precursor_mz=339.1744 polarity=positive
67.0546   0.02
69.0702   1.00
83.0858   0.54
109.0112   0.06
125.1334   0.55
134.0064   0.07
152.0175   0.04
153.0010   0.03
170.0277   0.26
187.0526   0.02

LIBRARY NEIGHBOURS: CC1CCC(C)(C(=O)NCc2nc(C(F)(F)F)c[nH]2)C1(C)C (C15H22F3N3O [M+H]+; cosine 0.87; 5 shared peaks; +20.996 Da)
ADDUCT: [M+H]+
CANDIDATE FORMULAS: C7H22ClF3N10 (+0.5 ppm), C17H26N2O3S (+2.1 ppm), C15H28FO5P (+3.8 ppm), C10H20F6N6 (+5.2 ppm), C9H23ClN10O2 (-6.7 ppm); 44 CHNOPSFCl formulas within 10 ppm
FORMULA: C17H26N2O3S
FRAGMENTS: 170.0277 C7H8NO2S+, 153.0010 C7H5O2S+, 152.0175 C7H6NOS+, 125.1334 C9H17+, 109.0112 C6H5S+, 83.0858 C6H11+, 69.0702 C5H9+
SMILES: c1ccc(CNC(=O)C2(C)CCC(C)C2(C)C)c(S(N)(=O)=O)c1
NAME: (1R,3S)-1,2,2,3-tetramethyl-N-[(2-sulfamoylphenyl)methyl]cyclopentane-1-carboxamide
INSTRUMENT: Bruker timsTOF Pro 2
COLLISION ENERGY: 40 eV
CCS: 176.8
